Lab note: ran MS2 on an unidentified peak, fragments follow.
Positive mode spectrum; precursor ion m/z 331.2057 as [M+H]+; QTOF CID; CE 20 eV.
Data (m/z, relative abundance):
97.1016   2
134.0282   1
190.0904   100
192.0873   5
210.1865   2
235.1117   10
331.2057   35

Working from [M+H]+: M = 331.2057 - 1.0073 = 330.1984 Da.
Of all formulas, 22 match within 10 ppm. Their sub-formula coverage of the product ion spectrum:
C14H24F2N6O +1.4 ppm, 96%
C16H30N2O3S +2.1 ppm, 96%
C17H23FN6 +4.8 ppm, 94%
C9H27FN8O2S +6.8 ppm, 86%
Both C16H30N2O3S and C14H24F2N6O account for the product ions equally. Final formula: C16H30N2O3S (+2.1 ppm, RDBE 3).
Fragment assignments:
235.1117 C9H19N2O3S+, loss of C7H12
190.0904 C8H16NO2S+, loss of C8H15NO
Proposed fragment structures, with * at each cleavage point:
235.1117 *NC(=O)C(CCCC)N1CCCS1(=O)=O
190.0904 *C(CCCC)N1CCCS1(=O)=O
What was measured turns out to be CCCCC(C(=O)NC1CCCC(C)C1)N1CCCS1(=O)=O, i.e. C16H30N2O3S.
Caveat: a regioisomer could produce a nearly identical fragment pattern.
